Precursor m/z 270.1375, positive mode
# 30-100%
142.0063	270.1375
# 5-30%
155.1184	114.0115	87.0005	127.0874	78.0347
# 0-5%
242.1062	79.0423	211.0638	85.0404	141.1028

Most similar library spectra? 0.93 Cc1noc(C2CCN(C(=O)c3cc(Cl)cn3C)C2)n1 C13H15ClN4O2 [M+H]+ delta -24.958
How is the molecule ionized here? [M+H]+
Exact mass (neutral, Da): 269.1295
Candidate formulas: C13H20ClN3O (+2.7 ppm), C11H19N5OS (-3.0 ppm), C12H20N3O2P (+3.4 ppm), C8H20FN5O2S (-7.2 ppm); 18 CHNOPSFCl formulas within 10 ppm
So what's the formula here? C13H20ClN3O
What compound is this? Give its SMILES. n1(C)cc(Cl)cc1C(=O)N(CCC)C1CCNC1
Instrument: Bruker timsTOF Pro 2
Which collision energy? 20/40/60 eV combined
Collision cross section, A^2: 166.1
